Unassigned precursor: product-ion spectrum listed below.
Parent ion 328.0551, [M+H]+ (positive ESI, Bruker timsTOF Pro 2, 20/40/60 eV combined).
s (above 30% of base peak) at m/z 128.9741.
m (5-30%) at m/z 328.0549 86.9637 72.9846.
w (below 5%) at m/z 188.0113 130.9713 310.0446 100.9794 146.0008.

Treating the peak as [M+H]+ leaves a neutral of 328.0551 - 1.0073 = 327.0478 Da.
Taking C15H12ClF2NO3 from the 90 candidates at 10 ppm (+1.4 ppm error, RDBE 9).
Main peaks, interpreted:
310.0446 C15H11ClF2NO2+, loss of water (H2O)
188.0113 C7H7ClNO3+, loss of C8H6F2
128.9741 C5H2ClO2+, loss of C10H11F2NO
72.9846 C3H2Cl+, loss of C12H11F2NO3
Observed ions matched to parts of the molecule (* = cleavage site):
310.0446 *C1CC(c2cc(F)ccc2F)N(C(=O)c2ccoc2Cl)C1
188.0113 *C(O)CN(*)C(=O)c1ccoc1Cl
128.9741 *C(=O)c1ccoc1Cl
Output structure O=C(c1ccoc1Cl)N1CC(O)CC1c1cc(F)ccc1F, formula C15H12ClF2NO3.
